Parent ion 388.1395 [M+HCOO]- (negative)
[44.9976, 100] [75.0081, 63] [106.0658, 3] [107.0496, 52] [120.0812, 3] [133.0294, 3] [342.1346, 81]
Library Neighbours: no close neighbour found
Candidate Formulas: C13H22N5O4P (+1.0 ppm), C19H21NO5 (-2.0 ppm), C14H24F3NO3S (-4.7 ppm); 26 CHNOPSFCl formulas within 5 ppm
Formula: C19H21NO5
Precursor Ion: C20H22NO7-
Smiles: Cc1ccccc1OCC(=O)NCC(C)(O)c1ccc2c(c1)OCO2
Instrument: Orbitrap ID-X
Collision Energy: stepped or merged NCE 15/20/60
